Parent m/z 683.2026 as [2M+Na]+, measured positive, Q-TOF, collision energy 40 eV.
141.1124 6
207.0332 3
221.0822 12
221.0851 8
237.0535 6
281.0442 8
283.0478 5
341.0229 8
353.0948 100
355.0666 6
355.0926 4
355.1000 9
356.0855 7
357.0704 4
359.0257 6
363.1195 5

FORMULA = C14H22N2O3S2
